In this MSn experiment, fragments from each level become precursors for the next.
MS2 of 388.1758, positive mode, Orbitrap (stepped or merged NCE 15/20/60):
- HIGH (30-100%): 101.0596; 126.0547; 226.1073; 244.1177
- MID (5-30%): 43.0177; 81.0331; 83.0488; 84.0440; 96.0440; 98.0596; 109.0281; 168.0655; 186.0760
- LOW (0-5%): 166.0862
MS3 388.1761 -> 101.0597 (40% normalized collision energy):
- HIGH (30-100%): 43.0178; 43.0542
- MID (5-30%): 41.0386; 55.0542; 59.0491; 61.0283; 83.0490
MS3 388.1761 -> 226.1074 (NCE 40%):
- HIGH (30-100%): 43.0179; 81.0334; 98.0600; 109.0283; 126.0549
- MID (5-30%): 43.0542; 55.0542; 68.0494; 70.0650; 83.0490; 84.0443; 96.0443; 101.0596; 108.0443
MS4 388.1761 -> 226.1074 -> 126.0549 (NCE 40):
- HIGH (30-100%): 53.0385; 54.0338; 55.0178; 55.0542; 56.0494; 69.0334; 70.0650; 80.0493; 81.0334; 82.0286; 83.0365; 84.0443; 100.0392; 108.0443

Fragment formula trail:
C21H26NO6+ -(C16H17NO4)-> C5H9O2+
C21H26NO6+ -(C10H10O2)-> C11H16NO4+ -(C5H8O2)-> C6H8NO2+
Which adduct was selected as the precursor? [M+H]+. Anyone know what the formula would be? C21H25NO6. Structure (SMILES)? CC(=O)NC1C(Oc2cccc3ccccc23)OC2COC(C)(C)OC2C1O.
